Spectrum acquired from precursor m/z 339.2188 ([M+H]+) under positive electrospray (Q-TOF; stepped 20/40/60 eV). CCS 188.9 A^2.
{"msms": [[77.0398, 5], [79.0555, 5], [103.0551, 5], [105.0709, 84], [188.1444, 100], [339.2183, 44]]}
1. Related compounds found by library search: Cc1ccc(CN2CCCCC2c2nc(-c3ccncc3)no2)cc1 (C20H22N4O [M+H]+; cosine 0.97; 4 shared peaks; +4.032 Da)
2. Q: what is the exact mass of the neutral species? 338.2107
3. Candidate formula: C20H26N4O
4. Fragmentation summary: 188.1444 C13H18N+, 105.0709 C8H9+, 103.0551 C8H7+, 79.0555 C6H7+, 77.0398 C6H5+
5. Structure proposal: Cc1cccc(CN2CCCCC2C(=O)NCc2ccnc(C)n2)c1
